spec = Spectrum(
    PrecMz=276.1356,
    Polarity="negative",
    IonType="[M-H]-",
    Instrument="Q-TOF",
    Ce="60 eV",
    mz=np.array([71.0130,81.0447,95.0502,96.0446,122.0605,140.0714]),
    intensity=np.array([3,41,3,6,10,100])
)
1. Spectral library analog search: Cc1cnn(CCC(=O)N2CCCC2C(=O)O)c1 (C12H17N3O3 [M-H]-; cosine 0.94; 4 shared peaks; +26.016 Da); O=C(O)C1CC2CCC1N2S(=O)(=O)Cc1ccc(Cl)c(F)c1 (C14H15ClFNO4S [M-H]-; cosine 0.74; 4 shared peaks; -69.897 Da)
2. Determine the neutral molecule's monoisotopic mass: 277.1426
3. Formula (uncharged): C14H19N3O3
4. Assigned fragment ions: 140.0714 C7H10NO2-, 122.0605 C7H8NO-, 96.0446 C5H6NO-, 81.0447 C4H5N2-, 71.0130 C3H3O2-
5. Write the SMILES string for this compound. C1CC2C(C(=O)O)CC1N2C(=O)CCn1cc(C)cn1
